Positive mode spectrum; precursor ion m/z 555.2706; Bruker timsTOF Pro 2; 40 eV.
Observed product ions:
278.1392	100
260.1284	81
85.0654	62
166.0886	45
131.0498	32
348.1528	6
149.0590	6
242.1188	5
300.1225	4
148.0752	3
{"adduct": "[2M+H]+", "formula": "C15H19NO4", "groups": "carboxylic acid; amide; benzene ring", "smiles": "O=C(O)c1ccc(CCNC(=O)C2CCC(C)O2)cc1"}
